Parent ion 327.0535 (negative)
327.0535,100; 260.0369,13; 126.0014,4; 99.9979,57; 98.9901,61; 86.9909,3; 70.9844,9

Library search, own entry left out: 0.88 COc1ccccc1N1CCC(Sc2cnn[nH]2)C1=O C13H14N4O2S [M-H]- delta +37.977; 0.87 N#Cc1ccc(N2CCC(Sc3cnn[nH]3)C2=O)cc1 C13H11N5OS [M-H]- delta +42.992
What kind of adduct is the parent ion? [M-H]-
MolecularFormula: C13H11F3N4OS
Give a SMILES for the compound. O=C1C(Sc2cnn[nH]2)CCN1c1ccccc1C(F)(F)F
Structure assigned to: 3-(1H-1,2,3-triazol-5-ylsulfanyl)-1-[2-(trifluoromethyl)phenyl]pyrrolidin-2-one
Which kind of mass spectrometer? Bruker timsTOF Pro 2
Collision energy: 20/40/60 eV combined
CCS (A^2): 164.0
